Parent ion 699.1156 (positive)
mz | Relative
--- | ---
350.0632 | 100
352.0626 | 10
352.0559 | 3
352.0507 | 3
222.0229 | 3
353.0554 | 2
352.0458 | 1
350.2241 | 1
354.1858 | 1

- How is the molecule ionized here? [2M+H]+
- Proposed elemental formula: C15H15N3O3S2
- Which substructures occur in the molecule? amide, sulfonamide, benzene ring, thiazole, alkyne
- Give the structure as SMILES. c1(NC(=O)c2cccc(S(=O)(=O)NCC#C)c2)nc(C)c(C)s1
- Which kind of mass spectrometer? Bruker timsTOF Pro 2
- Which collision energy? 40 eV
- CCS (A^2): 255.2
